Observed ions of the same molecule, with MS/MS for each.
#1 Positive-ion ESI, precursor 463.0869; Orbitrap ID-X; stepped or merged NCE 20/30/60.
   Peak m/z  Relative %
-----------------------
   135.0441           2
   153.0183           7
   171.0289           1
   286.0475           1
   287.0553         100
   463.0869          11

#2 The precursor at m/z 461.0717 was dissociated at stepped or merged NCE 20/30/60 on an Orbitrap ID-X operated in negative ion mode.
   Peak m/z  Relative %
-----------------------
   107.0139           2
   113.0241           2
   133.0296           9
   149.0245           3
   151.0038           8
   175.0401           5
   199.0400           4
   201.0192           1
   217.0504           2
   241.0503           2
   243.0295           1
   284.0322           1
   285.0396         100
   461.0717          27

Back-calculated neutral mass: 462.0796 from 463.0869 as [M+H]+; 462.0790 from 461.0717 as [M-H]-.
1. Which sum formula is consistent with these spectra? C21H18O12
2. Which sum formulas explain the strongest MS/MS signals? from the [M+H]+ precursor, 287.0553 C15H11O6+; 153.0183 C7H5O4+
3. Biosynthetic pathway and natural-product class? Shikimates and Phenylpropanoids / Flavonoids
4. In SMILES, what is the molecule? O=C(O)C1OC(Oc2cc(-c3cc(=O)c4c(O)cc(O)cc4o3)ccc2O)C(O)C(O)C1O
5. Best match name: Luteolin 3'-o-glucuronide
